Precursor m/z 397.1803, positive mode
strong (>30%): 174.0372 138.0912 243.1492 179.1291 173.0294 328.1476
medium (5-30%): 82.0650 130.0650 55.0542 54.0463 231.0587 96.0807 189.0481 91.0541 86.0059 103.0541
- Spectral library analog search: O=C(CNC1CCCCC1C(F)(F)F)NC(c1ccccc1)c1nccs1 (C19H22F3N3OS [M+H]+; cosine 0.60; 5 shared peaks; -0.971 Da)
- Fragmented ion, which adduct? [M+H]+
- Possible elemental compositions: C20H24N6OS (-0.5 ppm), C14H23F3N6O4 (-0.7 ppm), C12H28N8O3S2 (+1.1 ppm), C16H30Cl2F4N2 (+2.0 ppm), C17H31ClFN2O3P (-3.7 ppm); 56 CHNOPSFCl formulas within 5 ppm
- Determine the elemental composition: C20H24N6OS
- Product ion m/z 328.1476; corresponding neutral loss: C2H3N3
- Inferred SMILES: O=C(CN1CCC(Cn2ccnn2)CC1)NC(c1ccccc1)c1nccs1
- Instrument: Orbitrap ID-X, MSn scans merged into one pseudo-MS2
- Energy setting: stepped or merged NCE 15/20/30/40/60
